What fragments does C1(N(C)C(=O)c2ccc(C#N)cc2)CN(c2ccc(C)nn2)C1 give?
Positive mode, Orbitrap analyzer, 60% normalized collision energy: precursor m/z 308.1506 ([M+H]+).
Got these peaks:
80.0491:12[C5H6N+] 93.0444:18[C5H5N2+] 95.0600:9[C5H7N2+] 107.0600:9[C6H7N2+] 116.0491:10[C8H6N+] 121.0757:15[C7H9N2+] 122.0709:20[C6H8N3+] 130.0284:28[C8H4NO+] 130.0396:8[C7H4N3+] 133.0631:7[C7H7N3+] 143.0601:19[C9H7N2+] 148.0866:100[C8H10N3+]
